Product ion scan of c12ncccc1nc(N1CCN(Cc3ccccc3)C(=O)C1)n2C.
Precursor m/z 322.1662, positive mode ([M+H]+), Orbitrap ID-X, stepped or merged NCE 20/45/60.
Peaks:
(322.166,94) (189.077,6) (175.098,12) (161.082,10) (146.096,2) (134.096,13) (91.054,100) (65.038,2)
